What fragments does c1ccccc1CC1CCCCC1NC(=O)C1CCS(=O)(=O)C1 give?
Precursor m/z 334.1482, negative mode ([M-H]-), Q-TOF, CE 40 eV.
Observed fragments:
{63.9635:43 O2S-;64.9711:15 HO2S-;90.9865:100 C2H3O2S-;107.0544:2;268.1705:12 C18H22NO-;270.1878:7 C18H24NO-;286.1277:2 C17H20NOS-}
Ion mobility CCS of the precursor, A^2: 184.1
